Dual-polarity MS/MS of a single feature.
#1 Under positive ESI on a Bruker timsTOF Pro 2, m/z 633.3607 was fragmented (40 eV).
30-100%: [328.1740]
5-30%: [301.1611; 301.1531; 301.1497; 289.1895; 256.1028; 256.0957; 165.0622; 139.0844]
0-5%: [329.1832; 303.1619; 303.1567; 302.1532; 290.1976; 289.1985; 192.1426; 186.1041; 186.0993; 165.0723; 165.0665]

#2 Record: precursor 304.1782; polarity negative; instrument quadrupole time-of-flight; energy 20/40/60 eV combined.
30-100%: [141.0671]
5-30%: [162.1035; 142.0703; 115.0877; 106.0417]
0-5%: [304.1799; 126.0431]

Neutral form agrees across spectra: 305.1857 from 633.3607 as [2M+Na]+; 305.1855 from 304.1782 as [M-H]-.
Q: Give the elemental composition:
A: C15H23N5O2
Q: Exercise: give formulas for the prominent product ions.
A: from the [M-H]- precursor, 162.1035 C9H12N3-, 141.0671 C6H9N2O2-, 115.0877 C5H11N2O-, 106.0417 C5H4N3-
Q: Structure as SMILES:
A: CCNC(=O)C(C)NC(=O)Nc1cc(C#N)cn1C(C)(C)C
